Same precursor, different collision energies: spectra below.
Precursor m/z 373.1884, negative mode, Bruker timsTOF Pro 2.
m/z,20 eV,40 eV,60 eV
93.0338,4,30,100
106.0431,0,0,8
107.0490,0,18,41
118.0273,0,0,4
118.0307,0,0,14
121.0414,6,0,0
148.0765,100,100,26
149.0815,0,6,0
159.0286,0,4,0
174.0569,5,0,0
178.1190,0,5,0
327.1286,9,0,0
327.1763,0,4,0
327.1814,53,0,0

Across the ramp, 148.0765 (C9H10NO-) is the base peak at the low end and 93.0338 (C6H5O-) at the high end.
Adduct: [M+HCOO]-
Formula: C18H24N4O2
Smiles: Cc1nn(C)c(C)c1CCNC(=O)NC1c2ccccc2OC1C
Name: 3-(2-methyl-2,3-dihydro-1-benzofuran-3-yl)-1-[2-(1,3,5-trimethyl-1H-pyrazol-4-yl)ethyl]urea
